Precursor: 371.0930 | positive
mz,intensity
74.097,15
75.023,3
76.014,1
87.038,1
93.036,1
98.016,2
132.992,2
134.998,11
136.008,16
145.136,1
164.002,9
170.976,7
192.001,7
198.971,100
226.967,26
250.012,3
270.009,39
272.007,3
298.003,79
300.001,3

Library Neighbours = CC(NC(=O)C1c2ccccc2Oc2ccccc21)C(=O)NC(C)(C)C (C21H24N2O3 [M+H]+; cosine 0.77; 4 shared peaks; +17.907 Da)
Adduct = [M+H]+
Formula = C17H20Cl2N2O3
Fragments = 298.003 C13H10Cl2NO3+; 270.009 C12H10Cl2NO2+; 198.971 C9H5Cl2O+
Neutral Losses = C4H11N (diethylamine) to 298.003
Smiles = CCN(CC)C(=O)CN(C)C(=O)Cc1coc2c(Cl)c(Cl)ccc12
Name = 2-(6,7-dichloro-1-benzofuran-3-yl)-N-[(diethylcarbamoyl)methyl]-N-methylacetamide
Instrument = Bruker timsTOF Pro 2
Collision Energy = 20/40/60 eV combined
Ccs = 255.9
